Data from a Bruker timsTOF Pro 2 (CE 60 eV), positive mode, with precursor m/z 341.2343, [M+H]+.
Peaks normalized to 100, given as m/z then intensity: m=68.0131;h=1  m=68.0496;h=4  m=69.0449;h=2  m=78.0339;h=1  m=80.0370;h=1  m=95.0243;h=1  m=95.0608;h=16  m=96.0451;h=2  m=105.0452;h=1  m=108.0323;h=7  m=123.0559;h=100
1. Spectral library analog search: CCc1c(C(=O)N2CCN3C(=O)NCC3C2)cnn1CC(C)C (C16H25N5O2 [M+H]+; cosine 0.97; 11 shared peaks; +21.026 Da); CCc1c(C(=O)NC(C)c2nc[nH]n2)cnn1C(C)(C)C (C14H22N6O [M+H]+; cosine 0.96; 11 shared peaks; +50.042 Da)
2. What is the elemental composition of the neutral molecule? C20H28N4O
3. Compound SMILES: C1C(Nc2ccccc2)CCN1C(=O)c1cnn(C(C)(C)C)c1CC
